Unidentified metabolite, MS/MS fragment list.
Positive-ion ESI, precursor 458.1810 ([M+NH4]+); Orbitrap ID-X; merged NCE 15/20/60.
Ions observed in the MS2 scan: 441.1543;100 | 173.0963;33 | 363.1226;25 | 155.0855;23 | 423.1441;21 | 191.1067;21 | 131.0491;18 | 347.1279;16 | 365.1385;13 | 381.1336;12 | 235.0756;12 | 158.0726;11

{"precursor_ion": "C24H28NO8+", "formula": "C24H24O8", "class": "Fatty acid esters", "groups": "ester; lactone; phenol; methoxy; benzene ring; epoxide", "smiles": "COC(=O)C1(Cc2ccc(O)c(CC3OC3(C)C)c2)OC(=O)C(O)=C1c1ccc(O)cc1", "name": "Butyrolactone III"}
